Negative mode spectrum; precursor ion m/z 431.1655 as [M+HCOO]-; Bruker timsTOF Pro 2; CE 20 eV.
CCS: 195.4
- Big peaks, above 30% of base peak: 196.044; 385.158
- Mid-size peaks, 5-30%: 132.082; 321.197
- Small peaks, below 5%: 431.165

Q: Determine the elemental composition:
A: C21H26N2O3S
Q: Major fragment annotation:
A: 385.158 C21H25N2O3S-; 321.197 C21H25N2O-; 196.044 C9H10NO2S-; 132.082 C9H10N-
Q: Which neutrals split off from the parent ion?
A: CH2O2 (formic acid from the adduct) to 385.158
Q: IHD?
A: 10
Q: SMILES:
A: Cc1ccc(CC(C)NC(=O)N2CCS(=O)(=O)c3ccccc3C2)c(C)c1
